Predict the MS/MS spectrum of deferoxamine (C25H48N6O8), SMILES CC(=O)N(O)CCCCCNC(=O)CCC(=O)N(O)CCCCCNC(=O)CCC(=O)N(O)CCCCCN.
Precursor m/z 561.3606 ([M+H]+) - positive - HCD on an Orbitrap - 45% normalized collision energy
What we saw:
mz_array = [84.0805, 102.0912, 201.1236];
intensity_array = [422, 514, 1000];
label = ["C5H10N+", "C5H12NO+", "C9H17N2O3+"]
